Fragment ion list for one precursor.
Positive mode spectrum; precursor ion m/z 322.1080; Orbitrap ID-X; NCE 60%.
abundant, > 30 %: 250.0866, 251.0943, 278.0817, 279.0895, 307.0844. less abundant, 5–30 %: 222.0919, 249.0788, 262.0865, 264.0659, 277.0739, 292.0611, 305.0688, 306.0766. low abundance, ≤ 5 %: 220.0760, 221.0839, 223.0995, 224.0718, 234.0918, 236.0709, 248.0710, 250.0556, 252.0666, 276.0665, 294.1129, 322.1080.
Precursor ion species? [M]+. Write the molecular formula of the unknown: C19H16NO4+. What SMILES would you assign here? COc1cc2c(cc1O)CC[n+]1cc3c4c(ccc3cc1-2)OCO4. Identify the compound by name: Groenlandicine. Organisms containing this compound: Coptis trifolia, Coptis japonica.
